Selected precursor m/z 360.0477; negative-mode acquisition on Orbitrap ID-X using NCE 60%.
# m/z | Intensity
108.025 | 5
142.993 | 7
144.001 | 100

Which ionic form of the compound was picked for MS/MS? [M-H]-. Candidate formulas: C15H17ClFNO4S (-0.3 ppm), C16H15N3O3S2 (-1.4 ppm), C10H17ClF5NO3S (+3.3 ppm); 64 CHNOPSFCl formulas within 5 ppm. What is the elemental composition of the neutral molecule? C15H17ClFNO4S. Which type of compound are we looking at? Benzene and substituted derivatives / Sulfanilides. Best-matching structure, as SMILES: CCOC(=O)C1=CCCCC1S(=O)(=O)Nc1ccc(F)cc1Cl.
